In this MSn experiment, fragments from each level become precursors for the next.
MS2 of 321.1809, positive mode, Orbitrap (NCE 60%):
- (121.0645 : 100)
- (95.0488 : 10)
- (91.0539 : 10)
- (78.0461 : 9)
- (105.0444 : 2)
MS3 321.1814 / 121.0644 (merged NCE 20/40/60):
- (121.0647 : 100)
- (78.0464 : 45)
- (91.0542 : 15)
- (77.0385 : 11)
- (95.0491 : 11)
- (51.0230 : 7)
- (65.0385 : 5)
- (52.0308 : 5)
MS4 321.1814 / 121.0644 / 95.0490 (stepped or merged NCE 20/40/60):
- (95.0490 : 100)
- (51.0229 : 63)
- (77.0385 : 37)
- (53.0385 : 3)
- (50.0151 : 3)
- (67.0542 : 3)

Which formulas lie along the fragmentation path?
C17H25N2O4+, minus C9H16N2O3 gives C8H9O+, minus C2H2 gives C6H7O+
1. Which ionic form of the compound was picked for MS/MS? [M+H]+
2. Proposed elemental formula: C17H24N2O4
3. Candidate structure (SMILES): COc1ccc(COCC(=O)N2CCCC2C(=O)N(C)C)cc1
